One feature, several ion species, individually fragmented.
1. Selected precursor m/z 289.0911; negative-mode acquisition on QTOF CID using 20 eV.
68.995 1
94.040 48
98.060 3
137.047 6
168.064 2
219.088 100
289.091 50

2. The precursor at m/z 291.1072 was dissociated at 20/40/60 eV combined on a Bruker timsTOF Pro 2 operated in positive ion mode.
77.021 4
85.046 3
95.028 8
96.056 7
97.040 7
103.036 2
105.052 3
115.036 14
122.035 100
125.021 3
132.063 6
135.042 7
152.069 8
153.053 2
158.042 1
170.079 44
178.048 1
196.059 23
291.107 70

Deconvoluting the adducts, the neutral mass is 290.0984 from 289.0911 as [M-H]-, 290.0999 from 291.1072 as [M+H]+.
formula: C11H13F3N4O2
fragments: from the [M-H]- precursor, 219.088 C10H11N4O2-; 137.047 C5H5N4O-; 98.060 C5H8NO-; 94.040 C4H4N3-
smiles: O=C(Nc1ccncn1)N1CCC(O)(C(F)(F)F)CC1
